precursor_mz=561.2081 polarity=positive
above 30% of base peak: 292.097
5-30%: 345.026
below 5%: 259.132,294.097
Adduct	[2M+Na]+
Neutral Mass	269.1086
Formula	C13H19NO3S
Instrument	Bruker timsTOF Pro 2
Collision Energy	60 eV
Ccs	240.5
